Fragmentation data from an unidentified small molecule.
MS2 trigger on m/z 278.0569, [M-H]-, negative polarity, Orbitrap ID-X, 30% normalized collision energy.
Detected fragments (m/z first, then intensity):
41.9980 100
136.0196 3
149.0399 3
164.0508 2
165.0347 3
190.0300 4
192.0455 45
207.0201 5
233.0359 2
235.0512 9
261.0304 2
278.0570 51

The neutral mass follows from [M-H]- as 278.0569 + 1.0073 = 279.0642 Da.
The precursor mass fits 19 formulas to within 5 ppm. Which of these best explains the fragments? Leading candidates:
C8H15ClN5O2P -3.6 ppm, 95%
C10H9F4N3O2 +3.9 ppm, 87%
C12H10FN3O4 -4.9 ppm, 100%
C12H10FN3O4 (-4.9 ppm, RDBE 9) gives the best fit to the product ions.
Interpretation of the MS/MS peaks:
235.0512 C11H8FN2O3-, loss of isocyanic acid (CHNO)
192.0455 C10H7FNO2-, loss of C2H2N2O2
190.0300 C10H5FNO2-, loss of C2H4N2O2
41.9980 CNO-, loss of C11H9FN2O3; cyanate
Substructure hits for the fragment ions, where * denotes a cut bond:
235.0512 *C1CC2(NC(=O)NC2=O)c2cc(F)ccc2O1
192.0455 *C1(*)CC(C(N)=O)Oc2ccc(F)cc21
190.0300 *C1(*)CC(C(N)=O)Oc2ccc(F)cc21
Answer: Fidarestat; C12H10FN3O4; NC(=O)C1CC2(NC(=O)NC2=O)c2cc(F)ccc2O1
